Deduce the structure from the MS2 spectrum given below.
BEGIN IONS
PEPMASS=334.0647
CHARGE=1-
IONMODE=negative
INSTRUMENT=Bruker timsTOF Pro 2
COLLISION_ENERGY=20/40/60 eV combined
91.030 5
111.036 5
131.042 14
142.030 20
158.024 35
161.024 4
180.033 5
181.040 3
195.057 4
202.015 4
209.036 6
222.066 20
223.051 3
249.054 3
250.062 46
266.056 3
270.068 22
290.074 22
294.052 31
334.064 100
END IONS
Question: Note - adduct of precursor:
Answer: [M-H]-
Question: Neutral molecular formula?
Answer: C15H11F2N3O4
Question: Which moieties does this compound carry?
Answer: carboxylic acid; amide; benzene ring; furan; pyrazole
Question: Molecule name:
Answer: 5-[5-(difluoromethyl)-1-methyl-1H-pyrazole-4-amido]-1-benzofuran-2-carboxylic acid
Question: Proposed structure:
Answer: Cn1ncc(C(=O)Nc2ccc3oc(C(=O)O)cc3c2)c1C(F)F
